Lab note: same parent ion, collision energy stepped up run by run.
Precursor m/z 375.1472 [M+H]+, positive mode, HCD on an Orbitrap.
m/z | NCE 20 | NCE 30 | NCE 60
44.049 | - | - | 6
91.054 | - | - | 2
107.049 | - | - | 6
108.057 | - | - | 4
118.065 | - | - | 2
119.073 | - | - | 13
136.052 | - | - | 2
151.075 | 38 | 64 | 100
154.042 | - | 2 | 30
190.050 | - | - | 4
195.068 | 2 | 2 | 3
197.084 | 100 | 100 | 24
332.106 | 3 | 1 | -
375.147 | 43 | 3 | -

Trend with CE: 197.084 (C10H14ClN2+) dominant early, 151.075 (C9H11O2+) dominant late.
fragments	197.084 C10H14ClN2+; 154.042 C8H9ClN+; 151.075 C9H11O2+; 119.073 C8H9N+
formula	C20H23ClN2O3
smiles	COc1ccc(CC(=O)N2CCN(c3ccc(Cl)cc3)CC2)cc1OC
